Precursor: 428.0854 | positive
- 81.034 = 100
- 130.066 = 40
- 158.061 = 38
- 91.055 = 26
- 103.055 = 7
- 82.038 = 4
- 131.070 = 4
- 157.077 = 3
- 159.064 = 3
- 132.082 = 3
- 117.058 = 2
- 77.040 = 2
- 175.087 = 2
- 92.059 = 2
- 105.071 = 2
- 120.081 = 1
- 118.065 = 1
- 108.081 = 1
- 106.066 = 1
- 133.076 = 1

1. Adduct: [M+H]+
2. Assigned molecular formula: C19H17N5O3S2
3. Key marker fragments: 77.040 = phenyl
4. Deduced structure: Cc1ccc(-c2cc(NC(=O)CSc3nnc(NCc4ccco4)s3)on2)cc1
5. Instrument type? Bruker timsTOF Pro 2
6. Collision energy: 60 eV
7. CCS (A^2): 208.8
